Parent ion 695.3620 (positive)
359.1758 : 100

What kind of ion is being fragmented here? [2M+Na]+
MolecularFormula: C18H25FN2O3
Instrument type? Bruker timsTOF Pro 2
Which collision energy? 40 eV
Collision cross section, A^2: 266.7
